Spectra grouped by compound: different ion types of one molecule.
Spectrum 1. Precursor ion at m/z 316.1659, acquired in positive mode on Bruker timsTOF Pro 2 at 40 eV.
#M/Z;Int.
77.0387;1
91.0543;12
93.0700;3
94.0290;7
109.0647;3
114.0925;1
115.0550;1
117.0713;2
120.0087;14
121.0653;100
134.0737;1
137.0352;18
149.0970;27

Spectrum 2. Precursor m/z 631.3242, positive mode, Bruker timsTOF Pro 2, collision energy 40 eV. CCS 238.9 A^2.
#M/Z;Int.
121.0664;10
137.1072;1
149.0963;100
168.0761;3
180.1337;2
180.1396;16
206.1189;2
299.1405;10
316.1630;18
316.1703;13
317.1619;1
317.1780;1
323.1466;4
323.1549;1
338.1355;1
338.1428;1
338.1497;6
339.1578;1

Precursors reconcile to 315.1586 from 316.1659 as [M+H]+; 315.1585 from 631.3242 as [2M+H]+.
{"formula": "C17H21N3O3", "fragments": "from the [2M+H]+ precursor, 299.1405 C17H19N2O3+, 180.1396 C11H18NO+, 168.0761 C7H10N3O2+, 149.0963 C10H13O+, 121.0664 C8H9O+", "smiles": "COc1ccc(CC(C)N(C)C(=O)c2cc(C(N)=O)c[nH]2)cc1"}
